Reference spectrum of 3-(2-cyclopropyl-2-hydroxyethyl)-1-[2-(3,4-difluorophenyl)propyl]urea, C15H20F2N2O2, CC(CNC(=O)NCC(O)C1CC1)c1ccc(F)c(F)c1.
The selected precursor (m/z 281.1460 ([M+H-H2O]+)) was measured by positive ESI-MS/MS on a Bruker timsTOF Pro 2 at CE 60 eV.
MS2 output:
+++ >30% | 127.036 [C7H5F2+]
++ 5-30% | 101.020, 69.057 [C4H7N+], 67.054 [C5H7+], 107.029 [C7H4F+], 84.081 [C5H10N+], 68.050 [C4H6N+], 65.039 [C5H5+]
+ <5% | 154.033, 82.065 [C5H8N+], 77.039 [C6H5+]
CCS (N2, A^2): 161.2
